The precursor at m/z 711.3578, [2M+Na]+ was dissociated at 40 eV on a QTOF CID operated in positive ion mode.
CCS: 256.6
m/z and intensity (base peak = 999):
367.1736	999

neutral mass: 344.1848
formula: C18H24N4O3
fragments: 367.1736 C18H24N4NaO3+
